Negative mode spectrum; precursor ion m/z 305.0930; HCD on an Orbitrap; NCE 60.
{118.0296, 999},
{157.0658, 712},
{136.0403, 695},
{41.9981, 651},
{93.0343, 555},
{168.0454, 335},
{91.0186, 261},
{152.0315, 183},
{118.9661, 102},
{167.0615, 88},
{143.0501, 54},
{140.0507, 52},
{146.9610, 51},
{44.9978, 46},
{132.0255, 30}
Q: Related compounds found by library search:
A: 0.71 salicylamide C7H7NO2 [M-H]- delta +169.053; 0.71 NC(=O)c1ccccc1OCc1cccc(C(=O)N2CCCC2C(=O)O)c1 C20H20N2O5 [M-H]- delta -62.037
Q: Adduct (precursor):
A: [M-H]-
Q: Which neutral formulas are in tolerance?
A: C18H14N2O3 (-0.5 ppm), C6H14F4N8S (+1.5 ppm), C9H20ClFN2O6 (+2.9 ppm), C13H17F3N2OS (-3.6 ppm), C12H20Cl2N4O (-3.7 ppm); 25 CHNOPSFCl formulas within 5 ppm
Q: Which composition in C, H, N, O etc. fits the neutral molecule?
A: C18H14N2O3
Q: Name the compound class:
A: Benzenoids > Naphthalenes > Naphthols and derivatives
Q: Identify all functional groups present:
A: amide; phenol; benzene ring
Q: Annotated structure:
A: O=C(NN=Cc1c(O)ccc2ccccc12)c1ccccc1O
Q: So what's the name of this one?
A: HNASH
